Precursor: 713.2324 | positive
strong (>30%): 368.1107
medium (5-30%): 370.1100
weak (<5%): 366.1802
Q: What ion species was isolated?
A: [2M+Na]+
Q: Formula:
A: C16H21F2NO3S
Q: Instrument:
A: Bruker timsTOF Pro 2
Q: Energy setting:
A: 20/40/60 eV combined
Q: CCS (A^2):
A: 257.4
